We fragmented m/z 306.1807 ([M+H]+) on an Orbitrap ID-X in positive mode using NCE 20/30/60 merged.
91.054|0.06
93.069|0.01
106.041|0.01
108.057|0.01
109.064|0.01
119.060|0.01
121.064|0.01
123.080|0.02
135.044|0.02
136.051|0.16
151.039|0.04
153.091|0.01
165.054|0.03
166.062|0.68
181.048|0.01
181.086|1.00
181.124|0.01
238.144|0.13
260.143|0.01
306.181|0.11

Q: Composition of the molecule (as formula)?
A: C16H23N3O3
Q: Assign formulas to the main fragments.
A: 238.144 C13H20NO3+, 181.086 C10H13O3+, 151.039 C8H7O3+, 91.054 C7H7+
Q: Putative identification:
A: 3-(1H-imidazol-1-yl)-N-(2,3,4-trimethoxybenzyl)-1-propanamine
Q: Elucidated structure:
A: COc1ccc(CNCCCn2ccnc2)c(OC)c1OC
